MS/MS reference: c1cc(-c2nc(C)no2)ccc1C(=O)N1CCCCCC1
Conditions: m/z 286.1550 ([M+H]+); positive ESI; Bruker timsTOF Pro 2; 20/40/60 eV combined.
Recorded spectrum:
286.156:100[C16H20N3O2+] 187.051:30[C10H7N2O2+] 230.119:13 103.018:13[C7H3O+] 159.056:11[C9H7N2O+] 104.026:6 105.034:5[C7H5O+] 75.023:4[C6H3+] 90.034:3[C6H4N+]
